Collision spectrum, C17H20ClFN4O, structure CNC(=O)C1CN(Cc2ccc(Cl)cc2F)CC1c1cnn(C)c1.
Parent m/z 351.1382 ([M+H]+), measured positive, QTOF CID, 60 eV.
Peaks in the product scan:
1) 95.061;3
2) 107.030;9
3) 108.037;6
4) 116.991;4
5) 143.006;100
